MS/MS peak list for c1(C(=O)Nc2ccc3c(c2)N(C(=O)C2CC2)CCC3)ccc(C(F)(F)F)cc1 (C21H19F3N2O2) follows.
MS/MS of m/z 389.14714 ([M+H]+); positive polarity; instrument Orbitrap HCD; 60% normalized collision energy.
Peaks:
strong:
69.03315 [C4H5O+] 122.05958 [C7H8NO+] 150.09094 173.02052 [C8H4F3O+] 293.08926 [C15H12F3N2O+]
medium:
132.08039 [C9H10N+] 144.08038 [C10H10N+] 162.09087 [C10H12NO+] 172.07530 [C11H10NO+] 253.07678 273.08307 [C15H11F2N2O+] 321.12029 [C20H15F2N2+]
